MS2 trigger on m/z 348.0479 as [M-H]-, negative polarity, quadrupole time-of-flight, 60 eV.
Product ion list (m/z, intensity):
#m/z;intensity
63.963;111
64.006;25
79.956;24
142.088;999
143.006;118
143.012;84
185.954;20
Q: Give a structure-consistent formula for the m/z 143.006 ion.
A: C7H5ClF-
Q: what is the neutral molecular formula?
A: C14H17ClFNO4S
Q: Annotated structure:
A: c1(CS(=O)(=O)N2CCC(C(=O)O)C(C)C2)c(F)cccc1Cl
